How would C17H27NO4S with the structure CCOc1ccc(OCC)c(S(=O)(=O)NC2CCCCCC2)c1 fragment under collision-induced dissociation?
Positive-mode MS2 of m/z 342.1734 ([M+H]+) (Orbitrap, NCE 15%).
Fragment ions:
342.1708 <0.035>
247.0633 <1.000>
246.0793 <0.390>
229.0529 <0.235>
185.0264 <0.939>
165.0907 <0.113>
156.9950 <0.022>
137.0594 <0.078>
97.1007 <0.034>
